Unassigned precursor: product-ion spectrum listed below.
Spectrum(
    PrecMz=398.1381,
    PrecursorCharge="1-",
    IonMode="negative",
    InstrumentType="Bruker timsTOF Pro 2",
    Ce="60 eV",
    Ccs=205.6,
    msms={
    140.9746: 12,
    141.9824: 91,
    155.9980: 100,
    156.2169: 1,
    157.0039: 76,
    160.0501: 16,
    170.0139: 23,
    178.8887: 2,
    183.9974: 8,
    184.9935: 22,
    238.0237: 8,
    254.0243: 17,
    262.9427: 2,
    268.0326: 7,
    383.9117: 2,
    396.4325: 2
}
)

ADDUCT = [M-H]-
FORMULA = C19H26ClNO6
SMILES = COc1cc(C(=O)N(CCC(=O)O)C2CCOCC2)cc(Cl)c1OC(C)C
